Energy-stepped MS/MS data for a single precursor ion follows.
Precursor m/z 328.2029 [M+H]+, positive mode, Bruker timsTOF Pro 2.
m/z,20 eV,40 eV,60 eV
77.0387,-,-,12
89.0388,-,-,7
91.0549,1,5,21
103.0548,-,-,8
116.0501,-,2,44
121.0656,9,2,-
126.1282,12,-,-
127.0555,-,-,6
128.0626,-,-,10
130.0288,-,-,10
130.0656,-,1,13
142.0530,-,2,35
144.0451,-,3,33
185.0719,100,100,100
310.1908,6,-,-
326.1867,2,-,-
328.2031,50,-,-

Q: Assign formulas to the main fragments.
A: 185.0719 C11H9N2O+, 142.0530 C9H6N2+, 126.1282 C8H16N+, 116.0501 C8H6N+, 77.0387 C6H5+
Q: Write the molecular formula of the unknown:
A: C19H25N3O2
Q: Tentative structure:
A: Cn1cc(C(=O)N2CCC(O)CC(C)(C)C2)c(-c2ccccc2)n1
